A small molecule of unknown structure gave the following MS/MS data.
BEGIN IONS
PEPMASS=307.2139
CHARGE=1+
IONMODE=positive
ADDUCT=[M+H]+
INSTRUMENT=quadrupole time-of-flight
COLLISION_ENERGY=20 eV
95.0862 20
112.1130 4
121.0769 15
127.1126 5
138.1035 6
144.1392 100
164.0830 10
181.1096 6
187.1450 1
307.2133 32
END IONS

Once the [M+H]+ adduct is accounted for, M = 307.2139 - 1.0073 = 306.2066 Da.
Mass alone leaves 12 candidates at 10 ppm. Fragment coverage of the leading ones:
C9H26N10S +1.2 ppm, 81%
C14H31N2O3P -2.0 ppm, 91%
C16H26N4O2 +3.4 ppm, 100%
C11H27ClN8 +6.2 ppm, 87%
Taking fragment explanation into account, C16H26N4O2 ranks highest (+3.4 ppm; RDBE 6).
Breaking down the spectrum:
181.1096 C8H13N4O+, loss of C8H14O
164.0830 C8H10N3O+, loss of C8H17NO
144.1392 C8H18NO+, loss of C8H9N3O
138.1035 C7H12N3+, loss of C9H15NO2
127.1126 C8H15O+, loss of C8H12N4O
121.0769 C7H9N2+, loss of C9H18N2O2
112.1130 C7H14N+, loss of C9H13N3O2
95.0862 C7H11+, loss of C9H16N4O2
Assign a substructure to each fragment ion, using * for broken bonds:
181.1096 *NC(=O)NC1CCc2cn[nH]c2C1
164.0830 *C(=O)NC1CCc2cn[nH]c2C1
144.1392 *NC1CCC(COC)CC1
138.1035 *NC1CCc2cn[nH]c2C1
So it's COCC1CCC(NC(=O)NC2CCc3cn[nH]c3C2)CC1, which fits C16H26N4O2.
